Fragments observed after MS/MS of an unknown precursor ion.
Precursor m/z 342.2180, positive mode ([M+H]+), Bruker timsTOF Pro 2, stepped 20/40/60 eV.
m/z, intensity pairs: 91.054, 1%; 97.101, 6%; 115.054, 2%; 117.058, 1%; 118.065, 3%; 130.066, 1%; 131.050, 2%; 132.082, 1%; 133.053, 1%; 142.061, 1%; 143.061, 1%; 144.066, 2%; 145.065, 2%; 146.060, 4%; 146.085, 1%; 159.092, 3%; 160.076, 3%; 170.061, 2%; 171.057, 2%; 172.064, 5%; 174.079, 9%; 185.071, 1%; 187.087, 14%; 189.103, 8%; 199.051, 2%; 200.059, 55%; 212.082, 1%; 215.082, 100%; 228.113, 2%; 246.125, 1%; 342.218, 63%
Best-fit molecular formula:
C20H27N3O2
Give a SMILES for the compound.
COc1ccccc1-c1nn(C)cc1C(=O)N(C)C1CCC(C)(C)C1
